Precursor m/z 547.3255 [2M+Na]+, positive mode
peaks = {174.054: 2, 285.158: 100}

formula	C15H22N2O2
name	N-(1-cyclopentyl-2-hydroxyethyl)-6-ethylpyridine-2-carboxamide
smiles	CCc1cccc(C(=O)NC(CO)C2CCCC2)n1
instrument	Bruker timsTOF Pro 2
collision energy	20/40/60 eV combined
ccs	246.9
